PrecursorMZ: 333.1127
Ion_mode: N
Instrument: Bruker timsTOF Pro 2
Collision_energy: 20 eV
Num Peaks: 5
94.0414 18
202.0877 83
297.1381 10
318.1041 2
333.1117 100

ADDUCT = [M-H]-
FORMULA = C16H19ClN4O2
GROUPS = amide, benzene ring, aryl chloride
SMILES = CC(NC(=O)C1(c2ccccc2Cl)CCOCC1)c1nc[nH]n1
NAME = 4-(2-chlorophenyl)-N-[1-(1H-1,2,4-triazol-3-yl)ethyl]oxane-4-carboxamide
